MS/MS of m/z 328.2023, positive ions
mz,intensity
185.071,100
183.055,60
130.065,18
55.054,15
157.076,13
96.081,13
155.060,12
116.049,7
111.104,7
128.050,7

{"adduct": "[M+H]+", "candidate_formulas": "C19H25N3O2 (+1.1 ppm), C14H28F3N3S (-1.8 ppm), C9H23F2N9O2 (+2.3 ppm), C14H26ClN7 (+3.7 ppm); 14 CHNOPSFCl formulas within 5 ppm", "formula": "C19H25N3O2", "precursor_ion": "C19H26N3O2+", "rdbe": "9", "smiles": "COCc1c(C(=O)N2CC(C)CC(C)C2)cnn1-c1ccccc1", "instrument": "Orbitrap ID-X", "collision_energy": "NCE 60"}
